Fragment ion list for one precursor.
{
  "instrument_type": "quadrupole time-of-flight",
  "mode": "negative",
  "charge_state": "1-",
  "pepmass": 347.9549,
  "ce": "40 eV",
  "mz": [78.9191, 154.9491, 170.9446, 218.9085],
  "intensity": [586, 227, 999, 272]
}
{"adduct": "[M-H]-", "precursor_ion": "C11H11BrNO5S-", "fragments": "218.9085 C6H4BrO2S-, 154.9491 C6H4Br-, 78.9191 Br-", "formula": "C11H12BrNO5S", "rdbe": "6", "groups": "carboxylic acid; sulfonamide; benzene ring; morpholine; aryl bromide", "smiles": "O=C(O)C1COCCN1S(=O)(=O)c1cccc(Br)c1"}
